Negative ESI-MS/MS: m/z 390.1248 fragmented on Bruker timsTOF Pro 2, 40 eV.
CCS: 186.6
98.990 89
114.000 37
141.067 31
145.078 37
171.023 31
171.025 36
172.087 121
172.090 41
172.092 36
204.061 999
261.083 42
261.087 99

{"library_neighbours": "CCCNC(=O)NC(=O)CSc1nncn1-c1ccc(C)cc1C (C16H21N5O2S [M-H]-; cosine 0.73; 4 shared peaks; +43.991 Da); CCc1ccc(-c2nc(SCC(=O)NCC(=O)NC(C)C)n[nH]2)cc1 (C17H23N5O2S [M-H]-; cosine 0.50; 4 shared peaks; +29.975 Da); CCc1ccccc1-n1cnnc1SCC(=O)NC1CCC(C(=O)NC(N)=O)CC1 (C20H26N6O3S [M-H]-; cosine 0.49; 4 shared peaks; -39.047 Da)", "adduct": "[M+HCOO]-", "neutral_mass": "345.1259", "formula": "C16H19N5O2S", "fragments": "261.083 C12H13N4OS-, 204.061 C10H10N3S-, 172.090 C10H10N3-, 114.000 C4H4NOS-, 98.990 C4H3OS-", "rdbe": "10", "smiles": "C1NC(=O)CC1NC(=O)CSc1nncn1-c1ccccc1CC", "name": "2-{[4-(2-ethylphenyl)-4H-1,2,4-triazol-3-yl]sulfanyl}-N-(5-oxopyrrolidin-3-yl)acetamide"}
